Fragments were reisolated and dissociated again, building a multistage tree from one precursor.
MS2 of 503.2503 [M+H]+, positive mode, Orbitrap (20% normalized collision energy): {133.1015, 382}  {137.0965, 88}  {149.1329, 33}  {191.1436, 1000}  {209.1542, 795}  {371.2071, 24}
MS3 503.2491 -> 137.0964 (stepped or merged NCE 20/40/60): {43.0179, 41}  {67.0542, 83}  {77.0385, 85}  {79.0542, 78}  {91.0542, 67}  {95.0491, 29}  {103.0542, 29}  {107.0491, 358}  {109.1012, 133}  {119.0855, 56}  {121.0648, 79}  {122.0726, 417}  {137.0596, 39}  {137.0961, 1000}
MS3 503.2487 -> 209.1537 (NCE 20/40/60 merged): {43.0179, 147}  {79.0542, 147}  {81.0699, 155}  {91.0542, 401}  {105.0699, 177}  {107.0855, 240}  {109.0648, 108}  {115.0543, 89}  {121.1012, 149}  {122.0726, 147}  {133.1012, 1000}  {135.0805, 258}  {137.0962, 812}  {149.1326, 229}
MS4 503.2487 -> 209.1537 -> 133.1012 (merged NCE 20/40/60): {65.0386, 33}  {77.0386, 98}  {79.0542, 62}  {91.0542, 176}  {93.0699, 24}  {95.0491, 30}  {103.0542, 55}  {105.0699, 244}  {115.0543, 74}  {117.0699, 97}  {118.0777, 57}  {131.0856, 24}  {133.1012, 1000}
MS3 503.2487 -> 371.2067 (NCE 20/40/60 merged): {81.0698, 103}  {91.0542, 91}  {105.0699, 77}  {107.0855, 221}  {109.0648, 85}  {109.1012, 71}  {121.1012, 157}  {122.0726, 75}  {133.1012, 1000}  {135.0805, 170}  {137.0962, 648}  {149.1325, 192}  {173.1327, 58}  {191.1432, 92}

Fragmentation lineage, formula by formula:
C24H39O11+ -(C15H26O10)-> C9H13O+
C24H39O11+ -(C11H18O9)-> C13H21O2+ -(C3H8O2)-> C10H13+
C24H39O11+ -(C5H8O4)-> C19H31O7+
Deduce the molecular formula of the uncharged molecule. C24H38O11. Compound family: Lipids and lipid-like molecules > Fatty Acyls > Fatty acyl glycosides. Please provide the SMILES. CC1=CC(=O)CC(C)(C)C1C=CC(C)OC1OC(COC2OCC(O)C(O)C2O)C(O)C(O)C1O. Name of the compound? Eriojaposide A.
